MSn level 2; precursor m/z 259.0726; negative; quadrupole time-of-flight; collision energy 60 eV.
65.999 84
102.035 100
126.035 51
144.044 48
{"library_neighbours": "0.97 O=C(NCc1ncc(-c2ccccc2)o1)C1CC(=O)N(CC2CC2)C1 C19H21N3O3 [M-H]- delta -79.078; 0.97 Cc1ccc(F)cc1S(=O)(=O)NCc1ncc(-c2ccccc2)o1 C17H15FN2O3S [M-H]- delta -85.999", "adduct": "[M-H]-", "neutral_mass": "260.0797", "candidate_formulas": "C13H12N2O4 (+0.7 ppm), C8H15F3N2O2S (-2.9 ppm), C14H8N6 (-4.5 ppm), C16H11F3 (-5.4 ppm); 27 CHNOPSFCl formulas within 10 ppm", "formula": "C13H12N2O4", "fragments": "144.044 C9H6NO-; 126.035 C9H4N-; 65.999 C3NO-", "groups": "carboxylic acid, amide, benzene ring", "smiles": "CC(NC(=O)c1cc(-c2ccccc2)on1)C(=O)O"}
